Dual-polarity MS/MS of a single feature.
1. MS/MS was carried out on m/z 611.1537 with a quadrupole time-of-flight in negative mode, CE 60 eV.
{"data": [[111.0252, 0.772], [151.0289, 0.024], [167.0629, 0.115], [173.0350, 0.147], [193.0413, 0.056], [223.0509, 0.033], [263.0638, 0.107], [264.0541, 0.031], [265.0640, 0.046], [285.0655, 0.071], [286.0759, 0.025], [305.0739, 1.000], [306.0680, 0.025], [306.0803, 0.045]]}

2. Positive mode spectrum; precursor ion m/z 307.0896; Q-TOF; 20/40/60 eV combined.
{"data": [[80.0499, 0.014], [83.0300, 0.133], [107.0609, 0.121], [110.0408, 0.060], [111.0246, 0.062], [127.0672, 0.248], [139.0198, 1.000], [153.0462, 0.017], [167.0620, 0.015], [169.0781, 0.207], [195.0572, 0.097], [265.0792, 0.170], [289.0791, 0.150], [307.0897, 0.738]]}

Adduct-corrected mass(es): 306.0805 from 611.1537 as [2M-H]-; 306.0823 from 307.0896 as [M+H]+.
FORMULA: C15H12F2N2O3
FRAGMENTS: from the [M+H]+ precursor, 289.0791 C15H11F2N2O2+, 265.0792 C13H11F2N2O2+, 127.0672 C6H8FN2+, 111.0246 C6H4FO+, 107.0609 C6H7N2+
SMILES: c1(F)cc(O)ccc1C(=O)Nc1ccc(F)c(NC(C)=O)c1
